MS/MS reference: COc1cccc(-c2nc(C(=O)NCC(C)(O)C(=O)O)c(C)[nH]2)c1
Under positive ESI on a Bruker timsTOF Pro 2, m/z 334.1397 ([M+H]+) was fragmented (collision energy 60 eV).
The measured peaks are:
77.0384 124
107.0492 69
117.0575 196
119.0493 166
133.0651 212
134.0605 440
143.0609 74
144.0683 287
145.0525 85
146.0601 256
160.0760 999
172.0636 319
174.0551 431
200.0584 281
215.0819 330
